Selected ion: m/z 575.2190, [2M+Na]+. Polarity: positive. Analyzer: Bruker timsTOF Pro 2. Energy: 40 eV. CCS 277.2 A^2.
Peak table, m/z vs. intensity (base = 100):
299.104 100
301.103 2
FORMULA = C11H20N2O4S
